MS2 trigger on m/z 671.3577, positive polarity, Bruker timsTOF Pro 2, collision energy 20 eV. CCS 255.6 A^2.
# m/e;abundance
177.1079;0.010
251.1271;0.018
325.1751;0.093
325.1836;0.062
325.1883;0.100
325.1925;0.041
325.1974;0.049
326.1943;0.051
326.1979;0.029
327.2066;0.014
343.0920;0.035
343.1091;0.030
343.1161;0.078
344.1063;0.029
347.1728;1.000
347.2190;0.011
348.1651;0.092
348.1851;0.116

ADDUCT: [2M+Na]+
FORMULA: C20H24N2O2
